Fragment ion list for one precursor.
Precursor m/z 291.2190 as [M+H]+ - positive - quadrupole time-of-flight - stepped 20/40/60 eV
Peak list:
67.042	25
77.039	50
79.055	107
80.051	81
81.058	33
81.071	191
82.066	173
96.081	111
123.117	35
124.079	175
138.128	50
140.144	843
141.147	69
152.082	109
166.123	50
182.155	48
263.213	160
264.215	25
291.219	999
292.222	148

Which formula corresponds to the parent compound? C16H26N4O
What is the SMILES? CC1CCC2(CCN(C(=O)CCCCc3c[nH]nn3)C2)C1
What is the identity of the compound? 1-{7-methyl-2-azaspiro[4.4]nonan-2-yl}-5-(1H-1,2,3-triazol-4-yl)pentan-1-one
